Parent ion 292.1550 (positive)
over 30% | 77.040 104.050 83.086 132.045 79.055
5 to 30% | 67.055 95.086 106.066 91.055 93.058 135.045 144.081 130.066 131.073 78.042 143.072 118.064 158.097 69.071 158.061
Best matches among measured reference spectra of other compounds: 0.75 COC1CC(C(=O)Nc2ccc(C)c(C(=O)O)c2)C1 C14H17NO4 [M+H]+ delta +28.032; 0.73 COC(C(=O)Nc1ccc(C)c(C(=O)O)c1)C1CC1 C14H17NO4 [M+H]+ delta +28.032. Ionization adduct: [M+H]+. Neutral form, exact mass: 291.1471. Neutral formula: C16H21NO4. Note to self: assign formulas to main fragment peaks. 132.045 C8H6NO+; 104.050 C7H6N+; 83.086 C6H11+; 79.055 C6H7+; 77.040 C6H5+. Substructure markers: 77.040 = phenyl. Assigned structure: Cc1ccc(NC(=O)C2OCCC2C(C)C)cc1C(=O)O. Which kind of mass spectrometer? Bruker timsTOF Pro 2. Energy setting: 60 eV. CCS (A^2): 172.1.
